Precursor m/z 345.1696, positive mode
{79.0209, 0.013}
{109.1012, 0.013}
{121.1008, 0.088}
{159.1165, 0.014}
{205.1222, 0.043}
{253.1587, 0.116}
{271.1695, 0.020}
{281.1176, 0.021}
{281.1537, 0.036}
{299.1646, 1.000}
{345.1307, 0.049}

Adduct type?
[M+H]+
Mass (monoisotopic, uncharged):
344.1624
Possible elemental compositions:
C20H24O5 (-0.1 ppm), C11H18F2N10O (-2.9 ppm), C13H27ClF2N4S (+3.0 ppm), C13H21F5N4O (-3.6 ppm); 27 CHNOPSFCl formulas within 5 ppm
Which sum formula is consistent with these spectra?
C20H24O5
Which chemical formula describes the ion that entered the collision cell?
C20H25O5+
Peak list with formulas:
299.1646 C19H23O3+; 253.1587 C18H21O+; 121.1008 C9H13+
Mass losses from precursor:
CH2O2 (formic acid (or H2O + CO)) to 299.1646
Predicted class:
Organoheterocyclic compounds > Lactones > Delta valerolactones
In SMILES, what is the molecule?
CC1CCC2(C)C3(C)CCC2(OC3=O)C12CC(c1ccoc1)OC2=O
Structure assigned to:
Isochiliolide lactone
Which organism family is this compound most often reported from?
Asteraceae
Instrument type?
Orbitrap ID-X
CE:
NCE 20%
